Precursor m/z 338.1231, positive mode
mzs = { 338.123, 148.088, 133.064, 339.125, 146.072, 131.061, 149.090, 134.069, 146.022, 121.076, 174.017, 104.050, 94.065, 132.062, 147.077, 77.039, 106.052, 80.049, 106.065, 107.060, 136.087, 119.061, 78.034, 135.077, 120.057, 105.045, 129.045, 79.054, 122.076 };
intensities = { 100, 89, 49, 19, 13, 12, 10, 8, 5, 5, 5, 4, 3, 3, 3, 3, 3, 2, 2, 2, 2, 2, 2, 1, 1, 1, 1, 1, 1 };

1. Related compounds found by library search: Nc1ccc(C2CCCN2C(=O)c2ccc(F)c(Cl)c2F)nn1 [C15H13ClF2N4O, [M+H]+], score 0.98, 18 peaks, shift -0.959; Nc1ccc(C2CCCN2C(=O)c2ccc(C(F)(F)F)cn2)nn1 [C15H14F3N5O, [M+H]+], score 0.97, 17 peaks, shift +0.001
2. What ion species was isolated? [M+H]+
3. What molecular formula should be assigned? C15H14F3N5O
4. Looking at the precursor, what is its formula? C15H15F3N5O+
5. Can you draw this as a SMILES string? Nc1ccc(C2CCCN2C(=O)c2ccncc2C(F)(F)F)nn1
6. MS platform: Bruker timsTOF Pro 2
7. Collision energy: 20/40/60 eV combined
8. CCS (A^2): 168.7
